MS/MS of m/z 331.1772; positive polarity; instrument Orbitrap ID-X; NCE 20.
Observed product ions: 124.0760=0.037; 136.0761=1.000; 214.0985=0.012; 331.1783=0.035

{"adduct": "[M+H]+", "formula": "C17H22N4O3", "fragments": "136.0761 C8H10NO+, 124.0760 C7H10NO+", "groups": "amide; pyridine; pyrazole", "smiles": "Cc1cc(C)c(CNC(=O)c2n[nH]c3c2CC(C)OC3C)c(=O)[nH]1"}
